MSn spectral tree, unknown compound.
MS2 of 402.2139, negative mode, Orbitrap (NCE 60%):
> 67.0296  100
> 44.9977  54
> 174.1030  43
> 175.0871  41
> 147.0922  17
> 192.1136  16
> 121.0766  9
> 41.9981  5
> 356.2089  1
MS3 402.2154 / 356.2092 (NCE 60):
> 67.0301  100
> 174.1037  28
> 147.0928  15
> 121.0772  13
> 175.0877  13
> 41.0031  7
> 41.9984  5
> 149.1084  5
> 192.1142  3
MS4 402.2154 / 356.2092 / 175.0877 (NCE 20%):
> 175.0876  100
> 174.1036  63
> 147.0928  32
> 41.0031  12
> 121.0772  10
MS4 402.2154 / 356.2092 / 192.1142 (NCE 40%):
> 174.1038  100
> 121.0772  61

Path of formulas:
C20H28N5O4-, minus CH2O2 gives C19H26N5O2-, minus C9H15N3O gives C10H11N2O-
C20H28N5O4-, minus CH2O2 gives C19H26N5O2-, minus C9H12N2O gives C10H14N3O-
Which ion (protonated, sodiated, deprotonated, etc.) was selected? [M+HCOO]-. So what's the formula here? C19H27N5O2. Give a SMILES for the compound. O=C(CCc1n[nH]c2c1CCCC2)NC1CC(Cn2cccn2)CC1O.
